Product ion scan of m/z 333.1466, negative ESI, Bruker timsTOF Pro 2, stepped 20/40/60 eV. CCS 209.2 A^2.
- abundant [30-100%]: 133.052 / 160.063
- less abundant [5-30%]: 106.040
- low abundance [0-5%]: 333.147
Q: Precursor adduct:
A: [M-H]-
Q: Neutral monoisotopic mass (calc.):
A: 334.1542
Q: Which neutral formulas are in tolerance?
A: C18H18N6O (-1.0 ppm), C15H19FN6O2 (-4.4 ppm), C14H26N2O5S (-7.1 ppm), C20H24F2S (-8.4 ppm), C14H23F5O3 (-8.6 ppm); 47 CHNOPSFCl formulas within 10 ppm
Q: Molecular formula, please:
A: C18H18N6O
Q: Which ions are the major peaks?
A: 160.063 C7H6N5-; 106.040 C5H4N3-
Q: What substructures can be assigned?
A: urea, benzene ring, pyridine
Q: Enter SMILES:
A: O=C(NCc1ccc(C2CC2)cc1)Nc1cccnc1-n1cncn1
